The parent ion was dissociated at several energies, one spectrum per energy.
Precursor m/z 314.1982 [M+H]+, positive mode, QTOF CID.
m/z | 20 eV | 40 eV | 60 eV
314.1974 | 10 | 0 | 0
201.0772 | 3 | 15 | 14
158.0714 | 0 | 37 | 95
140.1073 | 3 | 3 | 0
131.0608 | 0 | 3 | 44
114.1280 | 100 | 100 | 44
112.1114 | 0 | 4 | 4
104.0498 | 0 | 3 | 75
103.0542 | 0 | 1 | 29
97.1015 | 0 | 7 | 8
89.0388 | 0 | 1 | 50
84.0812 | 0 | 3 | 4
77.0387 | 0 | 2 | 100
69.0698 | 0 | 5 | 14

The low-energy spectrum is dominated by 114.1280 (C7H16N+), the high-energy spectrum by 77.0387 (C6H5+).
1. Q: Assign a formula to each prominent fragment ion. 201.0772 C10H9N4O+, 158.0714 C9H8N3+, 131.0608 C8H7N2+, 114.1280 C7H16N+, 104.0498 C7H6N+, 89.0388 C7H5+, 77.0387 C6H5+, 69.0698 C5H9+
2. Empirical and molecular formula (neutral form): C17H23N5O
3. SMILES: CC1CCN(C(=O)NCc2cccc(-n3cncn3)c2)C(C)C1
4. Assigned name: 2,4-dimethyl-N-{[3-(1H-1,2,4-triazol-1-yl)phenyl]methyl}piperidine-1-carboxamide
